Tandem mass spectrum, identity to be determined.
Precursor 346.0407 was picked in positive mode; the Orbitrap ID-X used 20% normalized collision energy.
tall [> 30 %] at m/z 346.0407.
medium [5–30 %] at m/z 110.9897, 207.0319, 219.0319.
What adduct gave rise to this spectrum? [M+H]+. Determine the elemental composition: C16H12ClN3O2S. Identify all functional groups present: amide; pyridine; thiophene; pyrimidine; aryl chloride. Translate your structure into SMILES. O=C(c1ccsc1)N1CCc2nc3ccc(Cl)cn3c(=O)c2C1.
